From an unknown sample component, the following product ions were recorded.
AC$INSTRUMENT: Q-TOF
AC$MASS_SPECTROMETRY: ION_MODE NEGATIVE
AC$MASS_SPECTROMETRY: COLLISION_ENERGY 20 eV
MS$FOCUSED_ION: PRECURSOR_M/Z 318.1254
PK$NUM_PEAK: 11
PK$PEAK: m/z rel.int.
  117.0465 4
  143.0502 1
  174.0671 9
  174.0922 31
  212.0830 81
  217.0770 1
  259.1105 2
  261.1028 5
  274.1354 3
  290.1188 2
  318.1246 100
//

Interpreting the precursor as [M-H]- gives M = 318.1254 + 1.0073, i.e. 319.1327 Da.
Candidate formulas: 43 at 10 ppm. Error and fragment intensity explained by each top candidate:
C8H22FN5O5S +0.3 ppm, 100%
C10H19FN7O2P +1.5 ppm, 100%
C16H18FN3O3 -1.7 ppm, 98%
C19H17N3O2 +1.9 ppm, 100%
C9H15F2N9O2 +3.1 ppm, 100%
Coverage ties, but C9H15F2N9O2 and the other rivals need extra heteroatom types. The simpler C19H17N3O2 is right (+1.9 ppm; RDBE 13).
So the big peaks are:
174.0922 C11H12NO-, loss of C8H4N2O
174.0671 C9H8N3O-, loss of C10H8O
117.0465 C7H5N2-, loss of C12H11NO2
Structural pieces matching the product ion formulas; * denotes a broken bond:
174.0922 *N(C)C(C)c1cc2ccccc2o1
174.0671 *N(C)C(=O)c1n[nH]c2ccccc12
117.0465 *c1n[nH]c2ccccc12
Taken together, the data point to CC(c1cc2ccccc2o1)N(C)C(=O)c1n[nH]c2ccccc12 (C19H17N3O2).
